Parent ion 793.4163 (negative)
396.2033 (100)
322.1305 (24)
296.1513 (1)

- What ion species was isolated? [2M-H]-
- Give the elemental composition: C21H27N5O3
- Number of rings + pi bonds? 11
- Deduced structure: CC(C)CC(Nc1nc2c(cnn2-c2ccccc2)c(=O)[nH]1)C(=O)OC(C)(C)C
- MS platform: Bruker timsTOF Pro 2
- Collision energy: 40 eV
- Collision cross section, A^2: 286.4
